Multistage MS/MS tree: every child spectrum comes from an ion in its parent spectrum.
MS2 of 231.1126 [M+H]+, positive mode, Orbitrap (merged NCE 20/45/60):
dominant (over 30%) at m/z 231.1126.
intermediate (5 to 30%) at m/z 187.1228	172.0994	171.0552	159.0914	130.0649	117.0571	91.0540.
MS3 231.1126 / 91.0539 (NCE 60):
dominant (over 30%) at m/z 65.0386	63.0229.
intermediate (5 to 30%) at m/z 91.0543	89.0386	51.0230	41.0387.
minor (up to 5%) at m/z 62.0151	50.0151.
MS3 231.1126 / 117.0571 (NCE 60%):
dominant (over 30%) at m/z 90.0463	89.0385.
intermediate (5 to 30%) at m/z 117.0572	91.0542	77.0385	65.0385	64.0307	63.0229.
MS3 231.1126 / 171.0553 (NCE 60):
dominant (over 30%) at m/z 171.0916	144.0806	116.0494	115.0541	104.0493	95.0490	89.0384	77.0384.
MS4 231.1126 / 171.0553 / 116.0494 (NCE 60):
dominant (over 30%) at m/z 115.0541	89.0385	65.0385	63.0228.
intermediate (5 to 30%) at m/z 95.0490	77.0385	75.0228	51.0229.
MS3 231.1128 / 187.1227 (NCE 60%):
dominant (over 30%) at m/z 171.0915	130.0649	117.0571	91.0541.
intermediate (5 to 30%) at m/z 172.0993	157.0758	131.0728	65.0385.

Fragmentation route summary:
C13H15N2O2+, minus C6H8N2O2 gives C7H7+
C13H15N2O2+, minus C3H8O gives C10H7N2O+, minus C2HNO gives C8H6N+
C13H15N2O2+, minus CO2 gives C12H15N2+
From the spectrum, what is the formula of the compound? C13H14N2O2
Any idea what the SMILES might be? CCc1c(C(=O)O)cnn1-c1ccccc1C
Which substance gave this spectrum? 5-ethyl-1-(2-methylphenyl)-1H-pyrazole-4-carboxylic acid
